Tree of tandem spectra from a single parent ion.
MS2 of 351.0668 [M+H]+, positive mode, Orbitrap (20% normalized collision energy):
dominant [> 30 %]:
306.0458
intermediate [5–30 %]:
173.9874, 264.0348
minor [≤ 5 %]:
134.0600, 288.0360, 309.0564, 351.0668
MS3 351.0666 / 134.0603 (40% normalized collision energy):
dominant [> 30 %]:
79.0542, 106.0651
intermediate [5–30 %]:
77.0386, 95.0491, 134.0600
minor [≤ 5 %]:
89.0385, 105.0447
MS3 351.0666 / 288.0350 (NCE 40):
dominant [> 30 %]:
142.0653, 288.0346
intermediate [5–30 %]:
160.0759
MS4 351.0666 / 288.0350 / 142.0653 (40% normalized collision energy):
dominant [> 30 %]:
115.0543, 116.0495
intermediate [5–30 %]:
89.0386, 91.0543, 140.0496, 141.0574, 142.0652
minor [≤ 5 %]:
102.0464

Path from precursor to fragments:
C17H17Cl2N2O2+, minus C9H9Cl2NO gives C8H8NO+
C17H17Cl2N2O2+, minus CH5NO2 gives C16H12Cl2N+, minus C6H4Cl2 gives C10H8N+
1. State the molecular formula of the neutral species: C17H16Cl2N2O2
2. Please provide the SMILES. CC(=O)c1ccc(C)cc1NC(C(N)=O)c1c(Cl)cccc1Cl
3. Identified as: loviride
